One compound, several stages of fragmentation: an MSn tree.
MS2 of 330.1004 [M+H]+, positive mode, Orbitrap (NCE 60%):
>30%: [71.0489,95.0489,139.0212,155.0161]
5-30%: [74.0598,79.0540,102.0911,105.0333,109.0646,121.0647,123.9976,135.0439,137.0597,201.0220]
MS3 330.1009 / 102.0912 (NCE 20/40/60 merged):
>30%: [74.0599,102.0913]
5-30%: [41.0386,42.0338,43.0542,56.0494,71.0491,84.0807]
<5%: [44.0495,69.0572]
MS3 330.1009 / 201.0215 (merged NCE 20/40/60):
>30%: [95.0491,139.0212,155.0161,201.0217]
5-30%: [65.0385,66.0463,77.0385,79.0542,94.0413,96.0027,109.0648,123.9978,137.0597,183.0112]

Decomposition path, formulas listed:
C14H20NO6S+, minus C9H8O5S gives C5H12NO+
C14H20NO6S+, minus C6H11NO2 gives C8H9O4S+
Formula	C14H19NO6S
Smiles	COc1ccc(S(=O)(=O)N(C)C2CCOC2)c(CC(=O)O)c1
